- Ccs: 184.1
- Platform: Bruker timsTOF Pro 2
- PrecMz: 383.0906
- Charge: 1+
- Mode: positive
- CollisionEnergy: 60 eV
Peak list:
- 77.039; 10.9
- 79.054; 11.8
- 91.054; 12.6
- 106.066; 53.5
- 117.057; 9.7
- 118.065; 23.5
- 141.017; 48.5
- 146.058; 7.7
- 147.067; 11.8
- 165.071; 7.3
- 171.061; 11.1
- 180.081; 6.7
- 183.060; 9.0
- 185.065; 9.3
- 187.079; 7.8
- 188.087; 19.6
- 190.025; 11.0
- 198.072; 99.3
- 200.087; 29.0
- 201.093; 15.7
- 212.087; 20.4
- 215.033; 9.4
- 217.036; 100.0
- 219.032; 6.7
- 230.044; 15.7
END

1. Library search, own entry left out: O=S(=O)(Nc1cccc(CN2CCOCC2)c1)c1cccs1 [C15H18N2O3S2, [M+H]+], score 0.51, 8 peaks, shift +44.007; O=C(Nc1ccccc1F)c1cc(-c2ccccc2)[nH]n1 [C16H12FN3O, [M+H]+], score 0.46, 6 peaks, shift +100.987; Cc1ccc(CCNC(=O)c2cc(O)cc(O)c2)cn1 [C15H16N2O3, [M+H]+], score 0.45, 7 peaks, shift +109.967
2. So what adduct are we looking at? [M+H]+
3. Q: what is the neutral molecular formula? C17H19FN2O3S2
4. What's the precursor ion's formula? C17H20FN2O3S2+
5. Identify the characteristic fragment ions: 77.039 = phenyl
6. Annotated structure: CN(C)S(=O)(=O)c1cc(NC(=O)CSc2ccccc2F)ccc1C
7. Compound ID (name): N-[3-(dimethylsulfamoyl)-4-methylphenyl]-2-[(2-fluorophenyl)sulfanyl]acetamide
